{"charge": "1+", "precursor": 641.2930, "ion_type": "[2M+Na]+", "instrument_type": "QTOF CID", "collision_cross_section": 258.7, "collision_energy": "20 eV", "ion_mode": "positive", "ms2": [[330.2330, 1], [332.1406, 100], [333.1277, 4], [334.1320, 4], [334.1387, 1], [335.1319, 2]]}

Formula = C15H23N3O2S
